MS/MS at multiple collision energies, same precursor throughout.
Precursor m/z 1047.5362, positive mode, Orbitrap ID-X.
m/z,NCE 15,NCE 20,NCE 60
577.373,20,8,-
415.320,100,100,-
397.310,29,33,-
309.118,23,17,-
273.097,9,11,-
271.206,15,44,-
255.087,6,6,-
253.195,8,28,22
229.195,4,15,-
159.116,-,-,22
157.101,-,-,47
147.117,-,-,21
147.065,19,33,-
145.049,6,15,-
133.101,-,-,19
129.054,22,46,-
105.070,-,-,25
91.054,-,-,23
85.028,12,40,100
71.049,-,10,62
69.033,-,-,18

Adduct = [M+H]+
Formula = C51H82O22
Class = Lipids and lipid-like molecules > Steroids and steroid derivatives
Name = Pseudoprotogracillin
Smiles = CC1=C(CCC(C)COC2OC(CO)C(O)C(O)C2O)OC2CC3C4CC=C5CC(OC6OC(CO)C(O)C(OC7OC(CO)C(O)C(O)C7O)C6OC6OC(C)C(O)C(O)C6O)CCC5(C)C4CCC3(C)C12
